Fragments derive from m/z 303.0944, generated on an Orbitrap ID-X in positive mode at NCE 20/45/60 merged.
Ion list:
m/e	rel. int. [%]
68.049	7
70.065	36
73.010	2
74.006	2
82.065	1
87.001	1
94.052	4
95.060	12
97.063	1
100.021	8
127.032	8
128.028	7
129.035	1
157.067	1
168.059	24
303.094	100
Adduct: [M+H]+
Formula: C11H18N4O2S2
Smiles: C1(N(C)S(=O)(=O)C2CC2)CCN(c2nc(C)ns2)C1
